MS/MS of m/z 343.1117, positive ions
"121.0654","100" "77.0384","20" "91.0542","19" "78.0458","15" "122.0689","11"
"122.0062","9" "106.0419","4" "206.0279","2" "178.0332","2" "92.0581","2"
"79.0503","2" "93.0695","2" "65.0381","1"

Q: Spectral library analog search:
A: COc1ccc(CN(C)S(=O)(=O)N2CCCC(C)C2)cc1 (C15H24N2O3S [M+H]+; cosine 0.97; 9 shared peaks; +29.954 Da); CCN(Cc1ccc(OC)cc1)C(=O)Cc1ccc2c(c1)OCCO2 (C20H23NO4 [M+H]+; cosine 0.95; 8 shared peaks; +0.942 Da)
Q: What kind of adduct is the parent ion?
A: [M+H]+
Q: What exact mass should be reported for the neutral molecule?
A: 342.1038
Q: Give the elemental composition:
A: C18H18N2O3S
Q: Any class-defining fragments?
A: 121.0654 = methoxybenzyl, 91.0542 = benzyl/tropylium, 77.0384 = phenyl
Q: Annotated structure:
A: c12ccc(C(=O)NCc3ccc(OC)cc3)cc1NC(=O)C(C)S2
Q: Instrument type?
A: Bruker timsTOF Pro 2
Q: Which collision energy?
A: 60 eV
Q: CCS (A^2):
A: 187.2
